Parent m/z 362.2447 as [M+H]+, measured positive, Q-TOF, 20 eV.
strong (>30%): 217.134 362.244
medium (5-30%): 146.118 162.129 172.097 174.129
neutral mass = 361.2365
precursor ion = C20H32N3O3+
fragments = 217.134 C13H17N2O+, 174.129 C12H16N+, 172.097 C8H14NO3+, 162.129 C11H16N+, 146.118 C7H16NO2+
formula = C20H31N3O3
rdbe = 7
groups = alcohol; aniline nitrogen; urea; benzene ring; piperidine
smiles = O=C(NCc1ccccc1N1CCCCC1)N1CCCC(OCCO)C1
name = 3-(2-hydroxyethoxy)-N-{[2-(piperidin-1-yl)phenyl]methyl}piperidine-1-carboxamide
